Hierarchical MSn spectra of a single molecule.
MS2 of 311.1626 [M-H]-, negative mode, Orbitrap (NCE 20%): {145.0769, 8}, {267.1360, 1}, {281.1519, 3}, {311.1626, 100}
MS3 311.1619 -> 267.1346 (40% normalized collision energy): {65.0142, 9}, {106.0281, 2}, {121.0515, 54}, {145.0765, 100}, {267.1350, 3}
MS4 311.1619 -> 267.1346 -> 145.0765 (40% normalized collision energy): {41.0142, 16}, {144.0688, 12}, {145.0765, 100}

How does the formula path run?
C16H19N6O- -(C2H4O)-> C14H15N6-
Formula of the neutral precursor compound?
C16H20N6O
Structure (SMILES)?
Cc1cc(C)cc(Nc2nc(NCCO)c3cnn(C)c3n2)c1
